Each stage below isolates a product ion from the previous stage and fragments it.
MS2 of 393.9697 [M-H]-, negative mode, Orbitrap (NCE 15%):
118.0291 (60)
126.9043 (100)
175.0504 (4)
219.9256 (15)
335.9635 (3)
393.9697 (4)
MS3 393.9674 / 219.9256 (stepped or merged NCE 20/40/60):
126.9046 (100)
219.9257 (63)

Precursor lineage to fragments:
C14H9IN3O3-, minus C9H6N2O2 gives C5H3INO-
{"formula": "C14H10IN3O3", "smiles": "N#Cc1ccccc1OCC(=O)NN=Cc1ccc(I)o1"}
